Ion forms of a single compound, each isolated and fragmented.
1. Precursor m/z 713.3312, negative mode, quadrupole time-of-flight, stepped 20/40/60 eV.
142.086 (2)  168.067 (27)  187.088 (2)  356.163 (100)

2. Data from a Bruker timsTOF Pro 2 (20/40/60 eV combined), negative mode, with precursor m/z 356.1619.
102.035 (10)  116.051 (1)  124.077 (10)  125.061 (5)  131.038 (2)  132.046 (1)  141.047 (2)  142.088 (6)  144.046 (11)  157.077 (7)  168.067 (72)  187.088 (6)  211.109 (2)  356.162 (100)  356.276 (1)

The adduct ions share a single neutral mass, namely 357.1692 from 713.3312 as [2M-H]-; 357.1692 from 356.1619 as [M-H]-.
Formula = C19H23N3O4
Fragments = from the [M-H]- precursor, 168.067 C8H10NO3-; 157.077 C10H9N2-; 144.046 C9H6NO-; 124.077 C7H10NO-; 102.035 C7H4N-
Smiles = N#Cc1cccc(C2CN(C(=O)NC3CCC(C(=O)O)CC3)CCO2)c1
Name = 4-{[2-(3-cyanophenyl)morpholine-4-carbonyl]amino}cyclohexane-1-carboxylic acid
